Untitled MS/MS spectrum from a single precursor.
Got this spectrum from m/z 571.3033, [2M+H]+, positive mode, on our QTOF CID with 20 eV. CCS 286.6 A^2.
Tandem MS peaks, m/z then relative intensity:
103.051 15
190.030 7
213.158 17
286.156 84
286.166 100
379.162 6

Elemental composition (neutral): C16H19N3O2
Top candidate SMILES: COc1ccc(C2CCCN2C(=O)c2nc[nH]c2C)cc1
Which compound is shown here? 4-[2-(4-methoxyphenyl)pyrrolidine-1-carbonyl]-5-methyl-1H-imidazole
